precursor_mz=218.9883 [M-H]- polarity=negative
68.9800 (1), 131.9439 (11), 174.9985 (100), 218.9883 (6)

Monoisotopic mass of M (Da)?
219.9961
Formula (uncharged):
C8H9ClO3S
What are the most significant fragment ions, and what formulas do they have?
174.9985 C7H8ClOS-; 131.9439 C4HClOS-
Which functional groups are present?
carboxylic acid; thiophene; aryl chloride
Tentative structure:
CC(C)Oc1cc(C(=O)O)sc1Cl
Instrument:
Orbitrap ID-X
CE:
NCE 15/20/60 merged
